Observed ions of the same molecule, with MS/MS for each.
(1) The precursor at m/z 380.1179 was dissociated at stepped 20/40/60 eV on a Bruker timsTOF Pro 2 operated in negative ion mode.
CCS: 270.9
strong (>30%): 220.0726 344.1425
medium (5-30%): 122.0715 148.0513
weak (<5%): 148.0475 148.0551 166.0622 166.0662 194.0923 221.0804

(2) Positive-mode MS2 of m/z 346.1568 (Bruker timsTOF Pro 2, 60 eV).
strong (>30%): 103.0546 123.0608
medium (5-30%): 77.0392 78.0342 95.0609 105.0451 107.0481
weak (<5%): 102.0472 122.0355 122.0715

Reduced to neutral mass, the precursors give 345.1485 from 380.1179 as [M+Cl]-, 345.1495 from 346.1568 as [M+H]+.
MolecularFormula: C18H20FN3O3. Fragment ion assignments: from the [M+H]+ precursor, 123.0608 C8H8F+, 122.0715 C6H8N3+, 105.0451 C6H5N2+, 103.0546 C8H7+, 95.0609 C5H7N2+. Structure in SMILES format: N(C(=O)C(C)c1cccc(F)c1)c1n[nH]c(C(=O)OCC)c1C1CC1.
